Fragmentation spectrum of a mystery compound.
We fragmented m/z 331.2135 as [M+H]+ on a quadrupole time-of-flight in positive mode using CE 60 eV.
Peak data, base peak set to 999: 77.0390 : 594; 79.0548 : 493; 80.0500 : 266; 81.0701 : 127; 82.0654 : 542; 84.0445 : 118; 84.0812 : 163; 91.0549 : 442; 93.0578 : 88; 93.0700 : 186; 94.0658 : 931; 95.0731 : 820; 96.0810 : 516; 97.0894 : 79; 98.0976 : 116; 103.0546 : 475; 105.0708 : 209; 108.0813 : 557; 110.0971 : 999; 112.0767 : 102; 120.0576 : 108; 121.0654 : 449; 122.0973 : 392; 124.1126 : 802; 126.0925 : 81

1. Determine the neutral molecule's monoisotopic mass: 330.2056
2. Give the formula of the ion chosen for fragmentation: C18H27N4O2+
3. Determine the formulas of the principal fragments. 110.0971 C7H12N+, 95.0731 C6H9N+, 94.0658 C6H8N+
4. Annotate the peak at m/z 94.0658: C6H8N+
5. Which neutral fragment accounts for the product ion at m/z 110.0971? C11H15N3O2
6. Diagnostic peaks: 91.0549 = benzyl/tropylium, 77.0390 = phenyl
7. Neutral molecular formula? C18H26N4O2
8. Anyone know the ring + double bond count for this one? 8
9. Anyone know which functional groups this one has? alcohol; tertiary amine; benzene ring; piperidine
10. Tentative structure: CCc1cccc(OCCN2CCCC(O)(Cn3ccnn3)C2)c1
